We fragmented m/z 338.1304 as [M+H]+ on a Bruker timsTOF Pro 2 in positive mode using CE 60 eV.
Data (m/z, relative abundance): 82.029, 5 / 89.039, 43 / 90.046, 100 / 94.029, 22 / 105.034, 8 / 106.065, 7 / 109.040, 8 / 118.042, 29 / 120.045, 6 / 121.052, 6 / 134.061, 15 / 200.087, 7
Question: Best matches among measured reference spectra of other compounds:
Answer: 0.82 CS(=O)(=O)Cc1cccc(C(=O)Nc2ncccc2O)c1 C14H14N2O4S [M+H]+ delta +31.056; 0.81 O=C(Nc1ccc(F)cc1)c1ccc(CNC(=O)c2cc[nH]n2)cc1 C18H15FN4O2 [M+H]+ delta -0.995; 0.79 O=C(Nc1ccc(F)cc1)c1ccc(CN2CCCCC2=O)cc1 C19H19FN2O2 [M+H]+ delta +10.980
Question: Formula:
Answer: C19H16FN3O2
Question: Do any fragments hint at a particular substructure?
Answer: 105.034 = benzoyl
Question: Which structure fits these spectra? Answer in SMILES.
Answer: O=C(Nc1ccc(F)cc1)c1ccc(CNC(=O)c2ccc[nH]2)cc1
